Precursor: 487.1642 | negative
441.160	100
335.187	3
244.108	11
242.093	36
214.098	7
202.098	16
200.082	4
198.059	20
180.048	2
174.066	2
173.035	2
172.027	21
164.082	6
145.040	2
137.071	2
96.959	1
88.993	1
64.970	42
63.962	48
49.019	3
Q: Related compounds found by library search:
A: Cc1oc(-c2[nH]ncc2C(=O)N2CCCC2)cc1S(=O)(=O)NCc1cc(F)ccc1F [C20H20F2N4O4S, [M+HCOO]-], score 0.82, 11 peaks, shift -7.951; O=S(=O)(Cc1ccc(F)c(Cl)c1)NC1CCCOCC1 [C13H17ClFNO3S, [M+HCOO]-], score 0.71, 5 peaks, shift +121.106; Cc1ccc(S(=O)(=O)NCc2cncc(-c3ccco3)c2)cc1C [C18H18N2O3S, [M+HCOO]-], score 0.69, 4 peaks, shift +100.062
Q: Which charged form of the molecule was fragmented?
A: [M+HCOO]-
Q: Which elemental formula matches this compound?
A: C22H26N4O4S
Q: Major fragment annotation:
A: 441.160 C22H25N4O4S-, 242.093 C13H12N3O2-, 198.059 C9H12NO2S-, 64.970 HO2S-, 63.962 O2S-
Q: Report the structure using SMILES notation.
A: Cc1oc(-c2[nH]ncc2C(=O)N2CCCC2)cc1S(=O)(=O)NCCCc1ccccc1
Q: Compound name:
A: 2-METHYL-N-(3-PHENYLPROPYL)-5-[4-(PYRROLIDINE-1-CARBONYL)-1H-PYRAZOL-5-YL]FURAN-3-SULFONAMIDE
Q: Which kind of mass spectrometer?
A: Orbitrap ID-X
Q: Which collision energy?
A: merged NCE 15/20/60
